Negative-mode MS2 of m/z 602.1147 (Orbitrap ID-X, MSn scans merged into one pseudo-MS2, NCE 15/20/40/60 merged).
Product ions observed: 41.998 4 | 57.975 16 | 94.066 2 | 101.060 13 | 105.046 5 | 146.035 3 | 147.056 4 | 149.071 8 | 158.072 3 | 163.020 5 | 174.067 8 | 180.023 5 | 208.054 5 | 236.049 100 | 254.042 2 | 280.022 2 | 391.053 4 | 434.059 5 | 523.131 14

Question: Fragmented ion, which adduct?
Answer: [M+Cl]-
Question: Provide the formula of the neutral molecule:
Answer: C23H29N5O8S2
Question: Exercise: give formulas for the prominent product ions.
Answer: 523.131 C22H27N4O7S2-; 149.071 C8H9N2O-; 101.060 C5H9O2-; 57.975 CNS-; 41.998 CNO-
Question: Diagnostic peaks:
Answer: 41.998 = cyanate
Question: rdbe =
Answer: 12
Question: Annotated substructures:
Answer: ester; amide; lactam; carbamate; thioether; thiazole
Question: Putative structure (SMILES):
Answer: CCC=C(C(=O)NC1C(=O)N2C(C(=O)OCOC(=O)C(C)(C)C)=C(COC(N)=O)CSC12)c1csc(N)n1
Question: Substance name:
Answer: Cefcapene pivoxil
